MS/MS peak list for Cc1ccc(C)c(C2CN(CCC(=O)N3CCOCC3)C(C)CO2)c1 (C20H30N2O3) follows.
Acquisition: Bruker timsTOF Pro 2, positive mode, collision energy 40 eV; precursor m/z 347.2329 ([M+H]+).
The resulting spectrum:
strong, over 30% | 218.154 [C14H20NO+]
medium, 5 to 30% | 131.085 [C10H11+]; 133.102 [C10H13+]; 160.113 [C11H14N+]; 188.144 [C13H18N+]
weak, up to 5% | 119.086 [C9H11+]; 142.087 [C7H12NO2+]; 145.089 [C10H11N+]; 146.097 [C10H12N+]
